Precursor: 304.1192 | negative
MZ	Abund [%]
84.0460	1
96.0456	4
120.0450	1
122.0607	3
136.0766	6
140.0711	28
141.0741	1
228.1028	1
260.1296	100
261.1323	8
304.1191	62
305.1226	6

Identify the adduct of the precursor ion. [M-H]-
Neutral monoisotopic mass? 305.1263
Formula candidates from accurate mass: C16H19NO5 (+0.5 ppm), C11H20ClN5O3 (+3.3 ppm), C9H16F5N5O (-3.4 ppm), C9H22ClF2N5S (+4.0 ppm), C9H16FN7O4 (+5.6 ppm); 31 CHNOPSFCl formulas within 10 ppm
Which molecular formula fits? C16H19NO5
Composition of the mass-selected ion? C16H18NO5-
Proposed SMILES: COCc1cc(NC(=O)C2CC3CCC2O3)cc(C(=O)O)c1
Which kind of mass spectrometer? Bruker timsTOF Pro 2
Which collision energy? stepped 20/40/60 eV
CCS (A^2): 181.5
